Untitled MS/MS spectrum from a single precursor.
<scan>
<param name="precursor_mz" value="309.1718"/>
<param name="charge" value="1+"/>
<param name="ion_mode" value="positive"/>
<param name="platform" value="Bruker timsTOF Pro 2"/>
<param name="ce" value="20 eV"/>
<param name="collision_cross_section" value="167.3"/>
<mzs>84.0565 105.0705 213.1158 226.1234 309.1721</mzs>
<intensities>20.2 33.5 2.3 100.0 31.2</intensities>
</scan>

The [M+H]+ assignment implies a neutral mass of 309.1718 - 1.0073 = 308.1645 Da.
Elemental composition C18H20N4O (+2.6 ppm, RDBE 11), picked from 24 formulas within 10 ppm.
Identify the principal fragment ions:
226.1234 C15H16NO+, loss of C3H5N3
105.0705 C8H9+, loss of C10H12N4O
84.0565 C3H6N3+, loss of C15H15NO
Suggested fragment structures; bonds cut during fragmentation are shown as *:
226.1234 *CNc1cccc(OCc2cccc(C)c2)c1
105.0705 *Cc1cccc(C)c1
84.0565 *c1ncnn1C
The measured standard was N-[(1-methyl-1H-1,2,4-triazol-5-yl)methyl]-3-[(3-methylphenyl)methoxy]aniline (C18H20N4O), SMILES Cc1cccc(COc2cccc(NCc3ncnn3C)c2)c1.
